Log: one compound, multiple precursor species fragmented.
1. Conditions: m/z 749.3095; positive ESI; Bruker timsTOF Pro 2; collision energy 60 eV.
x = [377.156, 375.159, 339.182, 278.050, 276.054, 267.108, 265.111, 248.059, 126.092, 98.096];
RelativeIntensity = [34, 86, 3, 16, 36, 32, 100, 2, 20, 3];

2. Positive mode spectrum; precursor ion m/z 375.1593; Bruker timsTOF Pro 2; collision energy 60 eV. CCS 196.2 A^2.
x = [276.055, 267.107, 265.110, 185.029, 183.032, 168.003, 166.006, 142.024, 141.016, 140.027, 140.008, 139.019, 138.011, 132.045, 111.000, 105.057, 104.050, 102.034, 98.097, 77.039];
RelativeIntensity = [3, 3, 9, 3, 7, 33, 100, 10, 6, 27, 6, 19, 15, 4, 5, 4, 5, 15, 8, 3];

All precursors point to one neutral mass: 374.1511 from 749.3095 as [2M+H]+; 374.1520 from 375.1593 as [M+H]+.
Question: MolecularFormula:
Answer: C19H23ClN4O2
Question: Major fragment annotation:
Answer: from the [2M+H]+ precursor, 276.054 C13H11ClN3O2+, 265.111 C14H18ClN2O+, 126.092 C7H12NO+, 98.096 C6H12N+
Question: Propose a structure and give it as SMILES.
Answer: CC1CCCCN1C(=O)c1ccc(NCc2noc(C3CC3)n2)cc1Cl
Question: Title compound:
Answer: 3-chloro-N-[(5-cyclopropyl-1,2,4-oxadiazol-3-yl)methyl]-4-(2-methylpiperidine-1-carbonyl)aniline
